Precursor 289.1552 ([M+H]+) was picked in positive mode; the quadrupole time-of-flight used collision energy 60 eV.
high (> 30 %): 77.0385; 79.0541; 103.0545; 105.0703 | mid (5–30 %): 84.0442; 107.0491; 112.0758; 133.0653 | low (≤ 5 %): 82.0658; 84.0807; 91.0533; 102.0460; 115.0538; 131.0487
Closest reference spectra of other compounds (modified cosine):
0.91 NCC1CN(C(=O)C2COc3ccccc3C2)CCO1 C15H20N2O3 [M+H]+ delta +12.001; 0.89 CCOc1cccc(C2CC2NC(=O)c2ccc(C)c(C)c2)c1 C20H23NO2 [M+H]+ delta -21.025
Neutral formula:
C16H20N2O3
Write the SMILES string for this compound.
CCN1CC(C(=O)NC2COc3ccccc3C2)CC1=O
